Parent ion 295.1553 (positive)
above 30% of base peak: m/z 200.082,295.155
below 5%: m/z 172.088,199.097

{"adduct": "[M+H-H2O]+", "candidate_formulas": "C17H20N4O2 (-0.1 ppm), C12H23F3N4S (-3.1 ppm), C15H19F3N4 (+7.7 ppm), C13H16N10 (+8.5 ppm), C9H21FN6O5 (+9.1 ppm); 31 CHNOPSFCl formulas within 10 ppm", "formula": "C17H20N4O2", "precursor_ion": "C17H19N4O+", "groups": "amide, alcohol, benzene ring, pyrrolidine", "smiles": "CCc1nc(-c2ccc(C(=O)N3CC(O)C4(CC4)C3)cc2)n[nH]1", "instrument": "Bruker timsTOF Pro 2", "collision_energy": "20 eV", "ccs": "176.4"}
